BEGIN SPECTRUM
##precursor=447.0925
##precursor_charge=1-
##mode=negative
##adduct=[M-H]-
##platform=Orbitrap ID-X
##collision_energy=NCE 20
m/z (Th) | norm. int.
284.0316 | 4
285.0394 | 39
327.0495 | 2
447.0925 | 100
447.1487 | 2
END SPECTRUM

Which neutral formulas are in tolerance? C20H21ClF4N2OS (-0.3 ppm), C15H13FN10O6 (-1.3 ppm), C21H20O11 (-1.8 ppm), C20H23F3O4S2 (+1.8 ppm); 176 CHNOPSFCl formulas within 5 ppm. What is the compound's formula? C21H20O11. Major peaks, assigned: 285.0394 C15H9O6-, 284.0316 C15H8O6-. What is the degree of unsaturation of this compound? 12. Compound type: Flavonoid glycosides. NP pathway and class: Shikimates and Phenylpropanoids / Flavonoids / Flavonols. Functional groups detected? phenol, alcohol, glycoside, benzene ring. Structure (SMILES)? O=c1c(O)c(-c2ccc(O)cc2)oc2cc(OC3OC(CO)C(O)C(O)C3O)cc(O)c12. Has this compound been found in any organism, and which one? Sedum sarmentosum, Maclura pomifera and 30 more.
